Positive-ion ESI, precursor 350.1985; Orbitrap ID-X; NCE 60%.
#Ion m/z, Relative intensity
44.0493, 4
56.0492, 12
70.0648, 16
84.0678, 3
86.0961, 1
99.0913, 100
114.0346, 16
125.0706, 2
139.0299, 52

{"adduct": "[M+H]+", "formula": "C17H24FN5O2", "smiles": "O=C(CN1CCN(C(=O)Nc2ccc(F)cn2)CC1)N1CCCCC1"}
